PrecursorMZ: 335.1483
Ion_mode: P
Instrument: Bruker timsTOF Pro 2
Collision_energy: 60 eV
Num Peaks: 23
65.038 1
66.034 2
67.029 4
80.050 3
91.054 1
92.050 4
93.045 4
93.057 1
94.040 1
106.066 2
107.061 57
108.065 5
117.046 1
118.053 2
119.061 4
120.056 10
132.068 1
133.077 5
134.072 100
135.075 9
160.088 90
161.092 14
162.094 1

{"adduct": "[M+H]+", "formula": "C17H17F3N4", "smiles": "Cc1cc(C)n2cc(CNc3ccccc3CC(F)(F)F)nc2n1"}
